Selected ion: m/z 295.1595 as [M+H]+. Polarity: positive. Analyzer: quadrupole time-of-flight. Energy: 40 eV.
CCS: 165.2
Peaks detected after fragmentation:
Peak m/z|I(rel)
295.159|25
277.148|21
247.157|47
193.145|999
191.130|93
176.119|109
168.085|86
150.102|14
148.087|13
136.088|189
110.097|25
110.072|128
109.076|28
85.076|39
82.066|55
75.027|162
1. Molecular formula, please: C14H22N4OS
2. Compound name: 2-(methylsulfanyl)-1-(4-{5H,6H,7H-pyrrolo[2,1-c][1,2,4]triazol-3-yl}piperidin-1-yl)propan-1-one
3. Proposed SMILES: CSC(C)C(=O)N1CCC(c2nnc3n2CCC3)CC1
